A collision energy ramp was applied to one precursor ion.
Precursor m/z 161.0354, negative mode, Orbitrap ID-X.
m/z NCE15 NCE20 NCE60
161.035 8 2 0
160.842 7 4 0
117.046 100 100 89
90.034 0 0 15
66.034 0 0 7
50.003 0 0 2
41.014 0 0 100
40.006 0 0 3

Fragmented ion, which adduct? [M-H]-. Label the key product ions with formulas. 117.046 C7H5N2-. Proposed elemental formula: C8H6N2O2. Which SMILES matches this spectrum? O=C(O)c1n[nH]c2ccccc12. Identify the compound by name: Indazole-3-carboxylic acid.
